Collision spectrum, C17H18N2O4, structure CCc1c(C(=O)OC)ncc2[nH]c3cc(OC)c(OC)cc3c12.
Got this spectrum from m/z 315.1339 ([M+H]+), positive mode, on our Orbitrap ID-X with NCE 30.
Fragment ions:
strong (>30%): 255.1131 [C15H15N2O2+]
medium (5-30%): 301.1188 [C16H17N2O4+] 240.0898 [C14H12N2O2+]
weak (<5%): 283.1084 [C16H15N2O3+] 239.0822 [C14H11N2O2+]
